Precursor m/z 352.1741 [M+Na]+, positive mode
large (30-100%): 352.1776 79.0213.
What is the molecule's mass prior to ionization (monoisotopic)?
329.1852
Which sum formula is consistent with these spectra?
C17H23N5O2
Which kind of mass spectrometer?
Orbitrap ID-X
Energy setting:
45% (normalized)
